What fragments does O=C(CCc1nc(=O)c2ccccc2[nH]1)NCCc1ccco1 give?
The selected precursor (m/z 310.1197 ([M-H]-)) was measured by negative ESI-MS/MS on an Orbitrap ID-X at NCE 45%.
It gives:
171.0554;1.00 (C10H7N2O-)
173.0710;0.07 (C10H9N2O-)
199.0503;0.75 (C11H7N2O2-)
216.0768;0.07 (C11H10N3O2-)
310.1188;0.04 (C17H16N3O3-)
